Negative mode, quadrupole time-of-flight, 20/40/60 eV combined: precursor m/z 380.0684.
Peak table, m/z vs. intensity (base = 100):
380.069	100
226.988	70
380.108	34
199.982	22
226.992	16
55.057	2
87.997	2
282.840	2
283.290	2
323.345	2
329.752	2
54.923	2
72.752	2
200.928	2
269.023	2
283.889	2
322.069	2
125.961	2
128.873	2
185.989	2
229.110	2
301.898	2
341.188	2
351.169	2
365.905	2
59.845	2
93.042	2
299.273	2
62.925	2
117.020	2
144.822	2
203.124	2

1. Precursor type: [M-H]-
2. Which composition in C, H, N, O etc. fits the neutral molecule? C16H17Cl2N5O2
3. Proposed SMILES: O=C(Nc1cnn(-c2ncc(Cl)cc2Cl)c1)NC1CC12CCOCC2
